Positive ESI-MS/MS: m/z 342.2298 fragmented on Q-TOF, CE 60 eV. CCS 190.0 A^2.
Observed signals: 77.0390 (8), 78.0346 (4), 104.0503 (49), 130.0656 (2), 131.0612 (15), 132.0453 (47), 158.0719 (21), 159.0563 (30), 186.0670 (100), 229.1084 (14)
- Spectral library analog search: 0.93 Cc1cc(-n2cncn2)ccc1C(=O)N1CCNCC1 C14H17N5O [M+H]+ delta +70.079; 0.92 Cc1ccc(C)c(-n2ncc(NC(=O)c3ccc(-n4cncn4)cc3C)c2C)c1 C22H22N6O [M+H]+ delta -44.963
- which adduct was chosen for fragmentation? [M+H]+
- Which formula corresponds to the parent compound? C19H27N5O
- Write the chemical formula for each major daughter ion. 186.0670 C10H8N3O+, 158.0719 C9H8N3+, 104.0503 C7H6N+
- The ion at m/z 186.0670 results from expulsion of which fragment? C9H20N2
- What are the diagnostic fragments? 77.0390 = phenyl
- Canonical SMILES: CN(C)CCN(C(=O)c1ccc(-n2cncn2)cc1C)C1CCCC1
